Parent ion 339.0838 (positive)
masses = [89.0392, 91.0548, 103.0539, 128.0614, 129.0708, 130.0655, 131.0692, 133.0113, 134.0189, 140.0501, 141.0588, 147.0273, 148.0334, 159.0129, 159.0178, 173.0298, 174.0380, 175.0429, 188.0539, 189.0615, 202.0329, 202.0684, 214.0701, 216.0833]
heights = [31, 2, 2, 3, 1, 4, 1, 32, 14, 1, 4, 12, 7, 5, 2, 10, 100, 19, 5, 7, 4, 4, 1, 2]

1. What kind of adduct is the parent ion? [M+H]+
2. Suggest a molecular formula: C15H18N2O3S2
3. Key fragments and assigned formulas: 202.0329 C11H8NOS+; 174.0380 C10H8NS+; 130.0655 C9H8N+; 89.0392 C7H5+
4. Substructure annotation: amide; sulfone; benzene ring; thiazole
5. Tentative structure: Cc1nc(-c2cccc(C(=O)NC(C)CS(C)(=O)=O)c2)cs1
6. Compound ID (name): N-(1-methanesulfonylpropan-2-yl)-3-(2-methyl-1,3-thiazol-4-yl)benzamide
7. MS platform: Bruker timsTOF Pro 2
8. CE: 60 eV
9. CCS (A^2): 173.6
